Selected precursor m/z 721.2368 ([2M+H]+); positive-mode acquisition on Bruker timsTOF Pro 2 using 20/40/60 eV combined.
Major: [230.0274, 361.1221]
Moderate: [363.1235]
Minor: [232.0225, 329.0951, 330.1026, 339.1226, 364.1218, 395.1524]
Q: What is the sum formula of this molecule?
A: C18H20N2O4S
Q: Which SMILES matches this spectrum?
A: COCC1CN(C(=O)c2cccc(NC(=O)c3cccs3)c2)CCO1
